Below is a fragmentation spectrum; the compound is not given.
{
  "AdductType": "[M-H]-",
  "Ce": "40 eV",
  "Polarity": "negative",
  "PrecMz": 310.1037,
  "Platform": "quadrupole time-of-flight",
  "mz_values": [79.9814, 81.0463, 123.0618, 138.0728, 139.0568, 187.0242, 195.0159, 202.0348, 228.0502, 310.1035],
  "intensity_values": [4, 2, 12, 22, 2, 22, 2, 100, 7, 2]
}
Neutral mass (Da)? 311.1104. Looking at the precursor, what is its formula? C14H17FN3O2S-. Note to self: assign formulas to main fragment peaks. 228.0502 C10H11FNO2S-, 202.0348 C8H9FNO2S-, 187.0242 C8H8FO2S-, 123.0618 C8H8F-, 79.9814 H2NO2S-. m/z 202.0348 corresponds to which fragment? C8H9FNO2S-. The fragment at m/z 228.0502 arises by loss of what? C4H6N2. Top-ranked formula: C14H18FN3O2S. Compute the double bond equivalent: 7. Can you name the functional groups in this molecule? sulfonamide, benzene ring, pyrazole, aryl fluoride. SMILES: Cc1cc(S(=O)(=O)NC(C)c2cnn(C)c2)cc(C)c1F.
